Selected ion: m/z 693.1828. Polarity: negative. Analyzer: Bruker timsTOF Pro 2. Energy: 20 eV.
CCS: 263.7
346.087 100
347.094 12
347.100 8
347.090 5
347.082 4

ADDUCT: [2M-H]-
FORMULA: C17H13N7S
PRECURSOR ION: C34H25N14S2-
FRAGMENTS: 346.087 C17H12N7S-
